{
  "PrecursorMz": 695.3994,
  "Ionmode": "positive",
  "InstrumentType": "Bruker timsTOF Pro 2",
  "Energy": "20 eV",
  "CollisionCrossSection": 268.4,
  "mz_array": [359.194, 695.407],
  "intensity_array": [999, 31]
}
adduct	[2M+Na]+
formula	C18H28N2O4
